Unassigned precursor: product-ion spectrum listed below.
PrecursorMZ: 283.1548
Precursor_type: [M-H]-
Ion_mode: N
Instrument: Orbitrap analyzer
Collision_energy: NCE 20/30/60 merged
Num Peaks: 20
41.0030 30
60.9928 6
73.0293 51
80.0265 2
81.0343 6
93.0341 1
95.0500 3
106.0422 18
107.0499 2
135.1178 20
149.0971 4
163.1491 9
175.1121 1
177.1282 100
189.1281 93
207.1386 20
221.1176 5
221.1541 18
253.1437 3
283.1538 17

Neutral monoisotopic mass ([M-H]-): 283.1548 + 1.0073 = 284.1621 Da
Considering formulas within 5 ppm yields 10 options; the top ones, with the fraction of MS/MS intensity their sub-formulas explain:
C15H24O5 -1.0 ppm, 100%
C10H25ClN4O3 +2.0 ppm, 75%
C9H25N4O4P +2.6 ppm, 87%
C8H21FN6O4 +4.4 ppm, 92%
Best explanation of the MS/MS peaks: C15H24O5 (-1.0 ppm, RDBE 4).
Identify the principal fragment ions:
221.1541 C14H21O2-, loss of CH2O3
207.1386 C13H19O2-, loss of C2H4O3
189.1281 C13H17O-, loss of C2H6O4
177.1282 C12H17O-, loss of C3H6O4
163.1491 C12H19-, loss of C3H4O5
135.1178 C10H15-, loss of C5H8O5
106.0422 C7H6O-, loss of C8H17O4
73.0293 C3H5O2-, loss of C12H18O3
41.0030 C2HO-, loss of C13H22O4
Compound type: Fatty acids and conjugates
Output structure O(C)C(=O)CCC(C=CC=CCCC)C(CO)C(=O)O, formula C15H24O5.
